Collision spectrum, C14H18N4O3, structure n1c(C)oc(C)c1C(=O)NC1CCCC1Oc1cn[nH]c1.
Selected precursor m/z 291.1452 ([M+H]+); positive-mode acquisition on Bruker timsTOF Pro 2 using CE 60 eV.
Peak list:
(82.030,999) [C4H4NO+]  (84.082,30) [C5H10N+]  (96.045,67) [C5H6NO+]  (97.040,24) [C4H5N2O+]  (124.040,645) [C6H6NO2+]
Ion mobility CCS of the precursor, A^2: 169.7
